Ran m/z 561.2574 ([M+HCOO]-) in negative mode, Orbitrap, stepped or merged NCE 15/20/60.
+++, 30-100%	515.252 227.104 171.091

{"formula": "C29H35F3N2O3", "precursor_ion": "C30H36F3N2O5-", "fragments": "515.252 C29H34F3N2O3-", "smiles": "C1CCCCC1c1ccc(CON=C(C)c2ccc(CN3CC(C(=O)O)C3)c(CC)c2)cc1C(F)(F)F", "name": "Siponimod"}
